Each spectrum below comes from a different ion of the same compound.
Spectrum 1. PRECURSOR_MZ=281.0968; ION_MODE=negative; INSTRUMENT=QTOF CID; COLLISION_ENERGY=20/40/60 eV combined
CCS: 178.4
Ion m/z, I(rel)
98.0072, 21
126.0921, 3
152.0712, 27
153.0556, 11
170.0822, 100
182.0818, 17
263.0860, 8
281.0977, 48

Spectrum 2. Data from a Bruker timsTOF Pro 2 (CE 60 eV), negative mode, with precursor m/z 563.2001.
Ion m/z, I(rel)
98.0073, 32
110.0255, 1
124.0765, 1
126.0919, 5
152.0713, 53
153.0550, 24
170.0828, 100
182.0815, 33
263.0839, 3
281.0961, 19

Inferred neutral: 282.1041 from 281.0968 as [M-H]-; 282.1037 from 563.2001 as [2M-H]-
Formula	C13H18N2O3S
Fragments	from the [2M-H]- precursor, 182.0815 C9H12NO3-, 170.0828 C8H12NO3-, 153.0550 C8H9O3-, 152.0713 C8H10NO2-, 98.0073 C4H4NS-
Smiles	O=C(O)C1CCC(C(=O)NCCc2nccs2)CC1
